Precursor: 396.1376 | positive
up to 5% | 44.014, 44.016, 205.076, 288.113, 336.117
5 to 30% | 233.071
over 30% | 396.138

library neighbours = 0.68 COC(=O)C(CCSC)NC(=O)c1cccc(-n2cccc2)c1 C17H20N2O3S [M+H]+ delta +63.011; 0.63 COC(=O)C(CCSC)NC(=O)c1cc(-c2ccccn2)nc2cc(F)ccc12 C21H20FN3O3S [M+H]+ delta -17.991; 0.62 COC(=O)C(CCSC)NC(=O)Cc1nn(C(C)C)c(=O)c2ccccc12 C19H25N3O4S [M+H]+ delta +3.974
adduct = [M+H]+
candidate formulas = C21H21N3O3S (-0.1 ppm), C11H26ClN3O10 (-0.9 ppm), C17H25F3NO2PS (+1.9 ppm), C20H26ClNO3S (-4.7 ppm), C17H20F2N5O2P (-4.9 ppm); 69 CHNOPSFCl formulas within 5 ppm
formula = C21H21N3O3S
fragments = 233.071 C15H9N2O+
rdbe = 13
class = Amino acids, peptides, and analogues
smiles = COC(=O)C(CCSC)NC(=O)c1cc(-c2ccccn2)nc2ccccc12
instrument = Orbitrap ID-X
collision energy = NCE 20
